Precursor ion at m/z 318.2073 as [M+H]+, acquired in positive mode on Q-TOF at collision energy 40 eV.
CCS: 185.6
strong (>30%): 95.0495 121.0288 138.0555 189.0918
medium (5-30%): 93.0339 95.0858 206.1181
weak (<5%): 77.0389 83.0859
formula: C19H27NO3
smiles: CC1(C)CC(NC(=O)c2cccc(OC3CCCC3)c2)CCO1
